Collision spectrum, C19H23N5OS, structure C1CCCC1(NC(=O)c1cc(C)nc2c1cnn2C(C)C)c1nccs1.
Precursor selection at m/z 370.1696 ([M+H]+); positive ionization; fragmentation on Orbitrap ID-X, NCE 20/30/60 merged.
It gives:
- m/z 67.0539: 10 "C5H7+"
- m/z 86.0056: 29 "C3H4NS+"
- m/z 124.0213: 5 "C6H6NS+"
- m/z 150.0371: 2 "C8H8NS+"
- m/z 152.0528: 100 "C8H10NS+"
- m/z 174.1029: 2 "C10H12N3+"
- m/z 177.0773: 8 "C8H9N4O+"
- m/z 182.1091: 3
- m/z 215.1295: 3 "C12H15N4+"
- m/z 219.1245: 7 "C11H15N4O+"
- m/z 370.1704: 5 "C19H24N5OS+"
